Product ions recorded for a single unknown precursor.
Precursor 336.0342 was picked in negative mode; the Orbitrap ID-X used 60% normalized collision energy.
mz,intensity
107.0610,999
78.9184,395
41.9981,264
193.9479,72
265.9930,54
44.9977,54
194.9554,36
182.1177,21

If [M-H]- is correct, the neutral compound is 336.0342 + 1.0073 = 337.0415 Da.
Allowing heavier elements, C14H16BrN3O2 fits at -3.3 ppm (RDBE 8).
Fragment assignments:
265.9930 C10H9BrN3O-, loss of C4H6O
194.9554 C7H4BrN2-, loss of C7H11NO2
193.9479 C7H3BrN2-, loss of C7H12NO2
78.9184 Br-, loss of C14H15N3O2; bromide
41.9981 CNO-, loss of C13H15BrN2O; cyanate
The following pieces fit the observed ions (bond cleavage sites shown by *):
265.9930 *CN(C)C(=O)c1cc(Br)cc2[nH]cnc12
194.9554 *c1cc(Br)cc2[nH]cnc12
193.9479 *c1cc(Br)cc2[nH]cnc12
Spectrum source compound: CN(CC1(O)CCC1)C(=O)c1cc(Br)cc2[nH]cnc12, C14H16BrN3O2.
